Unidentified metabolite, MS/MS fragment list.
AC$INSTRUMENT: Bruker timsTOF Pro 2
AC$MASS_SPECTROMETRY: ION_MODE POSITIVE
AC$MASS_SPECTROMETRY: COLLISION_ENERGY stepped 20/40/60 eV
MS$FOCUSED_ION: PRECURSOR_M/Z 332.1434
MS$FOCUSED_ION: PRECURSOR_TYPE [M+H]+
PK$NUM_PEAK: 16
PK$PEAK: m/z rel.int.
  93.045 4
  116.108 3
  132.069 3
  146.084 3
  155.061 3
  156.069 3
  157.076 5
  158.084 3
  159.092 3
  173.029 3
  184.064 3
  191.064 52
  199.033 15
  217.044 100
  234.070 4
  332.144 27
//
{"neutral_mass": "331.1354", "precursor_ion": "C17H22N3O2S+", "fragments": "234.070 C11H12N3OS+; 217.044 C11H9N2OS+; 199.033 C11H7N2S+; 191.064 C10H11N2S+; 184.064 C11H8N2O+; 93.045 C5H5N2+", "formula": "C17H21N3O2S", "rdbe": "9", "groups": "alcohol; urea; pyridine; thiophene", "smiles": "Cc1cc(-c2ncccc2NC(=O)NC2(CO)CCCC2)cs1", "name": "3-[1-(hydroxymethyl)cyclopentyl]-1-[2-(5-methylthiophen-3-yl)pyridin-3-yl]urea"}
